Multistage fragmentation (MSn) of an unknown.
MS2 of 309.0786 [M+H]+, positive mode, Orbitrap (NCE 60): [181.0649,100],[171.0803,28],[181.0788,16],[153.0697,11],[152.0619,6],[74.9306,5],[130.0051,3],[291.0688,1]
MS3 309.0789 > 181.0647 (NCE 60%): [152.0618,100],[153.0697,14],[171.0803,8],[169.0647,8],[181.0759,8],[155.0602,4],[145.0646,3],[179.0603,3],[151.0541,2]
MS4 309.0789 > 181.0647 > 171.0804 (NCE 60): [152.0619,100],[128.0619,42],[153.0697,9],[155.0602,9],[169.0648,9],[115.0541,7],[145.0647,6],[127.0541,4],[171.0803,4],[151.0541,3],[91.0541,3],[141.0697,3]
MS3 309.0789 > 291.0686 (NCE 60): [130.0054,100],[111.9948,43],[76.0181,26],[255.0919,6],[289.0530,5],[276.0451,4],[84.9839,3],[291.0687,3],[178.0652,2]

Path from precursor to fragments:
C18H14ClN2O+ -(C5H5ClN2)-> C13H9O+
C18H14ClN2O+ -(H2O)-> C18H12ClN2+
1. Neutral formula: C18H13ClN2O
2. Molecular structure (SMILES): O=C(Nc1ccc(Cl)cn1)c1ccc2c3c(cccc13)CC2
